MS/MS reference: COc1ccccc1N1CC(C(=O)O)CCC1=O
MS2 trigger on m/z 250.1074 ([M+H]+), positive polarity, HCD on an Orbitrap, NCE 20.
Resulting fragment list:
>30%: [250.1074 [C13H16NO4+] 136.0757 [C8H10NO+]]
5-30%: [232.0970 [C13H14NO3+] 204.1021 [C12H14NO2+]]
